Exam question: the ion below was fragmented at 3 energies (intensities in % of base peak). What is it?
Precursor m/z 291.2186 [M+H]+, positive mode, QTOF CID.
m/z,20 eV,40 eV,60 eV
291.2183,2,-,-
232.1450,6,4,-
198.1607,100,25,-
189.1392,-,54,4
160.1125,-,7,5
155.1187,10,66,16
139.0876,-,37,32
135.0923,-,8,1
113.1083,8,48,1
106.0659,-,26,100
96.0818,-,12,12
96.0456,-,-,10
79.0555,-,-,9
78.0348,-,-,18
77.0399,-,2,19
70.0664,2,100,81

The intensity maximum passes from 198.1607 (C10H20N3O+) at low energy to 106.0659 (C7H8N+) at high energy.
Q: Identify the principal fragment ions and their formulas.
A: 198.1607 C10H20N3O+; 189.1392 C12H17N2+; 155.1187 C8H15N2O+; 139.0876 C7H11N2O+; 113.1083 C6H13N2+; 106.0659 C7H8N+; 96.0818 C6H10N+; 96.0456 C5H6NO+
Q: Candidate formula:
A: C16H26N4O
Q: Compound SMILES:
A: c1cc(CCN2CCC(NC(=O)NCCC)CC2)ccn1
